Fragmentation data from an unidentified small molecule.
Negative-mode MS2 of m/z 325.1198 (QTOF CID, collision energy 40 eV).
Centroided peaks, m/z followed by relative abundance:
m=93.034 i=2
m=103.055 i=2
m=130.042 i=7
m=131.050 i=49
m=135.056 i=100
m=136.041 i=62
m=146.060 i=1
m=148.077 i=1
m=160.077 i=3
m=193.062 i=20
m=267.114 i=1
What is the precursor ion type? [M-H]-. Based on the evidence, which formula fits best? C18H18N2O4. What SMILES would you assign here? NC(=O)c1cccc(OCC(=O)NC2CCc3c(O)cccc32)c1. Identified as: 3-{[(4-hydroxy-2,3-dihydro-1H-inden-1-yl)carbamoyl]methoxy}benzamide.
